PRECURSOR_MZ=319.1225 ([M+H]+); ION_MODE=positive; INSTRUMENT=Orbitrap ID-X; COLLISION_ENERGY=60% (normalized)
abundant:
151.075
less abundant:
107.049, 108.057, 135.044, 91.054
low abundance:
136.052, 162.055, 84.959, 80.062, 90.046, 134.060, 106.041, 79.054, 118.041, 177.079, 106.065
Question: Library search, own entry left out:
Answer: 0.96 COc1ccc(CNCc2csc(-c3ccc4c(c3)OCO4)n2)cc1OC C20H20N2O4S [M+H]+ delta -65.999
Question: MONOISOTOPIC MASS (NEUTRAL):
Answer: 318.1150
Question: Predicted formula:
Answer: C15H18N4O2S
Question: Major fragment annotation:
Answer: 151.075 C9H11O2+; 136.052 C8H8O2+; 135.044 C8H7O2+; 107.049 C7H7O+; 91.054 C7H7+
Question: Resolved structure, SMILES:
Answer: CC(C)c1nnc2sc(Cc3ccc(OC)c(OC)c3)nn12
